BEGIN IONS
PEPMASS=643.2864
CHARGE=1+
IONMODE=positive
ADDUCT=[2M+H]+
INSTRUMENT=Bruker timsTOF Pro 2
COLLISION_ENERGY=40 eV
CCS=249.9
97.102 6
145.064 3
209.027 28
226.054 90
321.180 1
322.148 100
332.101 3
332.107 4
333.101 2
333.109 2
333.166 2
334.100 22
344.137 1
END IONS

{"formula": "C17H23NO3S", "precursor_ion": "C34H47N2O6S2+", "fragments": "322.148 C17H24NO3S+, 226.054 C10H12NO3S+, 209.027 C10H9O3S+", "smiles": "CCC1(CNC(=O)C2Cc3cc(C)ccc3S2(=O)=O)CCC1", "name": "N-[(1-ethylcyclobutyl)methyl]-5-methyl-1,1-dioxo-2,3-dihydro-1lambda6-benzothiophene-2-carboxamide"}
